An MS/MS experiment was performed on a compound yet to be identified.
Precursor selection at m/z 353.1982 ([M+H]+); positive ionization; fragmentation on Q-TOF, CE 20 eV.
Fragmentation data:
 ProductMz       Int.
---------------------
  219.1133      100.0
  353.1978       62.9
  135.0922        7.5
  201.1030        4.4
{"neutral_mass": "352.1899", "precursor_ion": "C20H25N4O2+", "fragments": "219.1133 C12H15N2O2+, 201.1030 C12H13N2O+, 135.0922 C8H11N2+", "formula": "C20H24N4O2", "rdbe": "11", "groups": "amide; lactam; pyridine", "smiles": "CCN1C(=O)CCC(C(=O)NCc2ncccc2C)C1c1ccncc1", "name": "(2S,3S)-1-ethyl-N-[(3-methylpyridin-2-yl)methyl]-6-oxo-2-(pyridin-4-yl)piperidine-3-carboxamide"}
